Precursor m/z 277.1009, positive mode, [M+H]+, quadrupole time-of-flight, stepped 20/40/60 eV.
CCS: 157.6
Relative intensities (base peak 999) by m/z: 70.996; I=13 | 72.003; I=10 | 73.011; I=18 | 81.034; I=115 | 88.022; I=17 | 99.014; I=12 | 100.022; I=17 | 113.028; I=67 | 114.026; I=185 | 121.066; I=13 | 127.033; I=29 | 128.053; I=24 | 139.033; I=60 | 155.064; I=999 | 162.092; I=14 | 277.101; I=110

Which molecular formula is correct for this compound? C14H16N2O2S
What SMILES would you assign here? Cc1csc(N(C(=O)CCc2ccco2)C2CC2)n1
